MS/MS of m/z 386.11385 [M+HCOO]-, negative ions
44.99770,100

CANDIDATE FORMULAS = C16H16ClN7 (+0.2 ppm), C11H21F2N5OS2 (+0.3 ppm), C14H25Cl2NO4 (-1.2 ppm), C14H20N3O5P (+4.7 ppm); 29 CHNOPSFCl formulas within 5 ppm
FORMULA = C16H16ClN7
PRECURSOR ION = C17H17ClN7O2-
SMILES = CCc1nccn1Cc1cn(Cc2cn3cc(Cl)ccc3n2)nn1
NAME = 1-({6-chloroimidazo[1,2-a]pyridin-2-yl}methyl)-4-[(2-ethyl-1H-imidazol-1-yl)methyl]-1H-1,2,3-triazole
INSTRUMENT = Orbitrap ID-X
COLLISION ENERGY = NCE 60
